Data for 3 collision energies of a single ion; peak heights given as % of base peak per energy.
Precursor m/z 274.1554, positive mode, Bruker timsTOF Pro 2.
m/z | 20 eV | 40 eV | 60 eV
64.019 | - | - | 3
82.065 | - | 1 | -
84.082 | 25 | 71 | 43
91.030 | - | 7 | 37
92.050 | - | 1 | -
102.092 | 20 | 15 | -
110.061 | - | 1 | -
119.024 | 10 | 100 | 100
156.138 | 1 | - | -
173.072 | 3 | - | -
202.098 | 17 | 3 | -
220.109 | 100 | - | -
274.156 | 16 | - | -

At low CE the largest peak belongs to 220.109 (C11H14N3O2+); by high CE, 119.024 (C6H3N2O+) is largest.
{"adduct": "[M+H]+", "fragments": "220.109 C11H14N3O2+, 202.098 C11H12N3O+, 119.024 C6H3N2O+, 102.092 C5H12NO+, 91.030 C5H3N2+, 84.082 C5H10N+", "formula": "C15H19N3O2", "smiles": "N#Cc1cc(C(=O)N2CCCC(OCC3CC3)C2)c[nH]1"}
